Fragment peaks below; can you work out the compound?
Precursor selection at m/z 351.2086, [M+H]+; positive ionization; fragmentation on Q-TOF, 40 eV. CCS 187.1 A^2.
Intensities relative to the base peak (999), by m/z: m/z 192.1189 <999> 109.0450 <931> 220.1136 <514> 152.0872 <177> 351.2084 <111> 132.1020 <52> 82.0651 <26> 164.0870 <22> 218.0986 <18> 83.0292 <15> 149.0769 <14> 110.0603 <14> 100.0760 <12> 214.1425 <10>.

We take [M+H]+, so the intact neutral weighs 351.2086 - 1.0073 = 350.2013 Da.
Elemental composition C19H27FN2O3 (+2.1 ppm, RDBE 7), picked from 34 formulas within 10 ppm.
Consistent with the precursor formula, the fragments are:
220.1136 C13H15FNO+, loss of C6H13NO2
192.1189 C12H15FN+, loss of C7H13NO3
152.0872 C9H11FN+, loss of C10H17NO3
132.1020 C6H14NO2+, loss of C13H14FNO
109.0450 C7H6F+, loss of C12H22N2O3; fluorobenzyl
Solution: 4-{1-[(3-fluorophenyl)methyl]piperidine-3-carbonyl}-2-(methoxymethyl)morpholine (C19H27FN2O3), SMILES COCC1CN(C(=O)C2CCCN(Cc3cccc(F)c3)C2)CCO1.
